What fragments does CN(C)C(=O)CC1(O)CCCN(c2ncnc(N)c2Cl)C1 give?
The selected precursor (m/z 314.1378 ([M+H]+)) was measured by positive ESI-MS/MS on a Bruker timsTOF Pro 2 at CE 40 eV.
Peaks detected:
strong (>30%): 157.028 223.075 [C10H12ClN4+] 227.070 [C9H12ClN4O+]
medium (5-30%): 72.045 [C3H6NO+] 145.028 152.108 [C9H14NO+] 171.044 223.040 [C9H8ClN4O+] 251.070 [C11H12ClN4O+]
weak (<5%): 163.099 [C8H11N4+] 187.098 [C10H11N4+] 209.060 [C9H10ClN4+]
